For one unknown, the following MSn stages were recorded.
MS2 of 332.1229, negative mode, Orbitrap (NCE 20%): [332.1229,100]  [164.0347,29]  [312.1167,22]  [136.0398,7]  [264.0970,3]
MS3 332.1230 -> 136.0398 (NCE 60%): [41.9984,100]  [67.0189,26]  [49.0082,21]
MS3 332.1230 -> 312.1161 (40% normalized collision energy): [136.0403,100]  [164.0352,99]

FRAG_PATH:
C14H17F3N3O3- -(C7H11F3N2O)-> C7H6NO2-
C14H17F3N3O3- -(FH)-> C14H16F2N3O3-
1. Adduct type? [M-H]-
2. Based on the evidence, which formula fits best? C14H18F3N3O3
3. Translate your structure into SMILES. CC(NC(=O)c1ccoc1)C(=O)N1CCN(CC(F)(F)F)CC1
